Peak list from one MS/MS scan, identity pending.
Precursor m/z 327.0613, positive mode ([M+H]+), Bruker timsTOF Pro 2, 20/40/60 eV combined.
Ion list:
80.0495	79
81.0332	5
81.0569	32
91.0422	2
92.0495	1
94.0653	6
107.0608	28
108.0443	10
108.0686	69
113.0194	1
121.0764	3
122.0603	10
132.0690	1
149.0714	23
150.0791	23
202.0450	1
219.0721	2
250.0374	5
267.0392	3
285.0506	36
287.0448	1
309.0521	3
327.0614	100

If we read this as [M+H]+, the neutral should be 327.0613 - 1.0073 = 326.0540 Da.
Within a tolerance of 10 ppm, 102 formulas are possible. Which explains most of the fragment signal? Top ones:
C8H12ClFN6O5 -0.5 ppm, 100%
C14H12F2N2O3S +1.1 ppm, 100%
C9H16ClN4O5P -2.0 ppm, 100%
C9H7F5N6O2 -3.2 ppm, 100%
C10H11N6O5P +3.6 ppm, 100%
While C14H12F2N2O3S and C9H7F5N6O2 explain an equal share of the peaks, the assignment goes to C14H12F2N2O3S (+1.1 ppm, RDBE 9).
Assigned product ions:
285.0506 C12H11F2N2O2S+, loss of ketene (C2H2O)
150.0791 C8H10N2O+, loss of C6H3F2O2S
149.0714 C8H9N2O+, loss of C6H4F2O2S
108.0686 C6H8N2+, loss of C8H5F2O3S
107.0608 C6H7N2+, loss of C8H6F2O3S
Matched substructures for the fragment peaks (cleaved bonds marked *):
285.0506 *Nc1cccc(NS(=O)(=O)c2ccc(F)c(F)c2)c1
150.0791 *Nc1cccc(NC(C)=O)c1
149.0714 *Nc1cccc(NC(C)=O)c1
108.0686 *Nc1cccc(N*)c1
Formula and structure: C14H12F2N2O3S; c1c(NC(C)=O)cccc1NS(=O)(=O)c1ccc(F)c(F)c1
